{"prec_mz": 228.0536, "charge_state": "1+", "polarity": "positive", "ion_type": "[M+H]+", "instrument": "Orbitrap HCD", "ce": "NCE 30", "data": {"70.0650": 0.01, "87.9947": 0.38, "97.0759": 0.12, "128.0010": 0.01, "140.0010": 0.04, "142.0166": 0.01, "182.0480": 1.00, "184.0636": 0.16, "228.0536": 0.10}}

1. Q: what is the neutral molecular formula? C9H10ClN3O2
2. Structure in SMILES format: C1CCCN1c1ncc(Cl)c(C(=O)O)n1
3. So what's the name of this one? 5-chloro-2-(pyrrolidin-1-yl)pyrimidine-4-carboxylic acid
